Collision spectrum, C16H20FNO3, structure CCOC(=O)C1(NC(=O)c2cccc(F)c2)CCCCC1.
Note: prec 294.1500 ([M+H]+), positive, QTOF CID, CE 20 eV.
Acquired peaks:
BEGIN PEAKS
123.0245|17
220.1137|100
248.1084|6
END PEAKS
